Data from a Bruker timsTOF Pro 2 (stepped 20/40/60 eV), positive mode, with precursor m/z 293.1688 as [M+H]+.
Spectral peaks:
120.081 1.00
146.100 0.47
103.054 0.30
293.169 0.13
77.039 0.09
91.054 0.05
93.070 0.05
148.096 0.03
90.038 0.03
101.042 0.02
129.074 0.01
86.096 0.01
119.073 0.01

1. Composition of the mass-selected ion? C16H25N2OS+
2. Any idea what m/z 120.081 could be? C8H10N+
3. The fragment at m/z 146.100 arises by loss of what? C9H9NO
4. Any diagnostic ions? 120.081 = phenylalanine immonium, 91.054 = benzyl/tropylium, 77.039 = phenyl
5. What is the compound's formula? C16H24N2OS
6. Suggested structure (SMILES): c1(CC(N)C(=O)N2CCSC(C(C)C)C2)ccccc1
7. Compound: 2-amino-3-phenyl-1-[2-(propan-2-yl)thiomorpholin-4-yl]propan-1-one
